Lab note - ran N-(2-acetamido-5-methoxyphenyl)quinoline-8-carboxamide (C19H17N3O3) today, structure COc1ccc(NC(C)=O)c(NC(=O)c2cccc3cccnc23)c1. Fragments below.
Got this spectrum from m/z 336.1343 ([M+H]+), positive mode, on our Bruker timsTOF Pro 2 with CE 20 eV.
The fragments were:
strong, > 30 %: 156.045 [C10H6NO+], 276.113 [C17H14N3O+]
medium, 5–30 %: 163.087 [C9H11N2O+], 294.124 [C17H16N3O2+], 318.124 [C19H16N3O2+], 336.135 [C19H18N3O3+]
weak, ≤ 5 %: 174.056
Ion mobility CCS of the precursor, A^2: 179.3
